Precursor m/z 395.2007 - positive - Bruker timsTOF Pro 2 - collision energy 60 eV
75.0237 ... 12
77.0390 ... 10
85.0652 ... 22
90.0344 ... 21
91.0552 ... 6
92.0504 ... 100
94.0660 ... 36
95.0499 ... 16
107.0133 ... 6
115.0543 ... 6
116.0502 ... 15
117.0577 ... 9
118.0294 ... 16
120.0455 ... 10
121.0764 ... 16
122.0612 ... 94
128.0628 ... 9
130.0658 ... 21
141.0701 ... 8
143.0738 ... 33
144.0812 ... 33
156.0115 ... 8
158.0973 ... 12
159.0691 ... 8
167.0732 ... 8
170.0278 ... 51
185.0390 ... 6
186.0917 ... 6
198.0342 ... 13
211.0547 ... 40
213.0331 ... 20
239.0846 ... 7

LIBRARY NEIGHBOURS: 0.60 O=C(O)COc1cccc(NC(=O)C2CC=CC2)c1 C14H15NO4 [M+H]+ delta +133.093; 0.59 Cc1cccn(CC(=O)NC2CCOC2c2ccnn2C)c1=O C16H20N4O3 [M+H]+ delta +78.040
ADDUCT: [M+H]+
FORMULA: C20H30N2O4S
SMILES: COC1(CC(=O)Nc2cccc(S(=O)(=O)N(C)C3CCCCC3)c2)CCC1
